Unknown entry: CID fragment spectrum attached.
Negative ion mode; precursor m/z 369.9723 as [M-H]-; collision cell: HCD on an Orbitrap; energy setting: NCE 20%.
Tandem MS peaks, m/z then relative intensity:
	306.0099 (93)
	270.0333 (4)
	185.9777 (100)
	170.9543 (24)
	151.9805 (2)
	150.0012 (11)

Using [M-H]-, the arithmetic 369.9723 + 1.0073 gives 370.9796 Da for M.
Taking C13H10ClN3O4S2 from the 66 candidates at 5 ppm (-1.5 ppm error, RDBE 10).
Taking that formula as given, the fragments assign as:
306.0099 C13H9ClN3O2S-, loss of sulfur dioxide (O2S)
270.0333 C13H8N3O2S-, loss of ClHO2S
185.9777 C7H5ClNOS-, loss of C6H4N2O3S
150.0012 C7H4NOS-, loss of C6H5ClN2O3S
Candidate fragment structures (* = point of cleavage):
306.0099 *c1cc(Cl)sc1C(O)=C(C(=O)Nc1ccccn1)N(*)C
Final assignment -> Lornoxicam, C13H10ClN3O4S2, CN1C(C(=O)Nc2ccccn2)=C(O)c2sc(Cl)cc2S1(=O)=O
